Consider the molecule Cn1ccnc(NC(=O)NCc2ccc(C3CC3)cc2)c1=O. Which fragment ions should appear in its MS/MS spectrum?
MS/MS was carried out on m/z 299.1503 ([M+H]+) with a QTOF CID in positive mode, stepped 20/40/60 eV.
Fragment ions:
[MZ: 152.0466 | y: 47 | annotation: C6H6N3O2+; MZ: 131.0866 | y: 476 | annotation: C10H11+; MZ: 129.0705 | y: 32 | annotation: C10H9+; MZ: 126.0673 | y: 999 | annotation: C5H8N3O+; MZ: 116.0630 | y: 91 | annotation: C9H8+; MZ: 115.0554 | y: 62 | annotation: C9H7+; MZ: 98.0725 | y: 82 | annotation: C4H8N3+; MZ: 91.0553 | y: 144 | annotation: C7H7+]
Collision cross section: 176.1
